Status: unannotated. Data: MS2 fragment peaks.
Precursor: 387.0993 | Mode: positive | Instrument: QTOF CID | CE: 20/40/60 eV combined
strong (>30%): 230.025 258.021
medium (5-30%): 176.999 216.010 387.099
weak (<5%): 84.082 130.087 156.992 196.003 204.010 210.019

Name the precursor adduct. [M+H]+. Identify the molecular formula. C17H17F3N2O3S. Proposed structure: CC1(C(=O)O)CCN(C(=O)CCc2nc3cc(C(F)(F)F)ccc3s2)C1.
